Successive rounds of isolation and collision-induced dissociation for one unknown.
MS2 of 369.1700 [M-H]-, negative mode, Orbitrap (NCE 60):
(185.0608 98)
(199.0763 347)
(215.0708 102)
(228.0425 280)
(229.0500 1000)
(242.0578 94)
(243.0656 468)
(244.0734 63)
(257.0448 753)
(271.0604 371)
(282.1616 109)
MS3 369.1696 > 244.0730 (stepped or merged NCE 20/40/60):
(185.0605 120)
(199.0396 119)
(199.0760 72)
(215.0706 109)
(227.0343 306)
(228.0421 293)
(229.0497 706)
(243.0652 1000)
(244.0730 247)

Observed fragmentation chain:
C22H25O5- -(C8H13O)-> C14H12O4-
FORMULA	C22H26O5
CLASS	Naphthofurans
SMILES	COC1=C(C)C(=O)c2c(cc(O)c3c2OC(C)C3(C)CCC=C(C)C)C1=O
NAME	Furaquinocin C
